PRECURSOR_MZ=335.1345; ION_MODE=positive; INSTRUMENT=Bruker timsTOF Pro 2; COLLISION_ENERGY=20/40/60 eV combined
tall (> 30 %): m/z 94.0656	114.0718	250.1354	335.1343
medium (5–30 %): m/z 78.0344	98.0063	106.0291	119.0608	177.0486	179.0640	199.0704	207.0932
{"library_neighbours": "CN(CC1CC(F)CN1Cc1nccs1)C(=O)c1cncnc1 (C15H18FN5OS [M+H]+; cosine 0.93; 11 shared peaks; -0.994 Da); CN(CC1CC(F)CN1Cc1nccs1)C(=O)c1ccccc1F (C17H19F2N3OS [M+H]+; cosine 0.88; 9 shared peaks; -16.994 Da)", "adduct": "[M+H]+", "formula": "C16H19FN4OS", "precursor_ion": "C16H20FN4OS+", "fragments": "250.1354 C13H17FN3O+, 199.0704 C9H12FN2S+, 114.0718 C6H9FN+, 98.0063 C4H4NS+, 94.0656 C6H8N+", "smiles": "CN(CC1CC(F)CN1Cc1nccs1)C(=O)c1ccncc1"}
